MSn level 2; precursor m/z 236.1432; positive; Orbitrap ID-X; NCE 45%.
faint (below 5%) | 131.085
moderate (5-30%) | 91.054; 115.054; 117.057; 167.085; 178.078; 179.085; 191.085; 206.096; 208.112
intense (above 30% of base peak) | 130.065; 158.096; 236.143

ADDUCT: [M+H-H2O]+
NEUTRAL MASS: 253.1467
FORMULA: C17H19NO
PRECURSOR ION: C17H18N+
FRAGMENTS: 208.112 C15H14N+; 167.085 C13H11+; 158.096 C11H12N+; 130.065 C9H8N+; 117.057 C8H7N+
GROUPS: alcohol; secondary amine; benzene ring; pyrrolidine
SMILES: OC(c1ccccc1)(c1ccccc1)C1CCCN1
